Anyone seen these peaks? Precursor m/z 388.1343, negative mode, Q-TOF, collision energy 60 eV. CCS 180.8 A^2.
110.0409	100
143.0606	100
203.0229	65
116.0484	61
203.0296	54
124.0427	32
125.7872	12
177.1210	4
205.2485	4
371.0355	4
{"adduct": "[M+HCOO]-", "neutral_mass": "343.1366", "formula": "C15H22FN3O3S", "fragments": "203.0296 C7H8FN2O2S-; 110.0409 C6H5FN-", "groups": "amide, aniline nitrogen, sulfonamide, benzene ring, aryl fluoride", "smiles": "CNS(=O)(=O)c1ccc(N2CCCC(CC(N)=O)CC2)c(F)c1", "name": "2-{1-[2-fluoro-4-(methylsulfamoyl)phenyl]azepan-4-yl}acetamide"}
